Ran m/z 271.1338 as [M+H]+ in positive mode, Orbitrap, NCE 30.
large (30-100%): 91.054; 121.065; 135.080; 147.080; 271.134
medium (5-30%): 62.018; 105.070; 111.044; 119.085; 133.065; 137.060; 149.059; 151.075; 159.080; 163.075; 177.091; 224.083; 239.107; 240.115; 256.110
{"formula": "C17H18O3", "smiles": "COc1ccc(C=Cc2cc(OC)cc(OC)c2)cc1"}
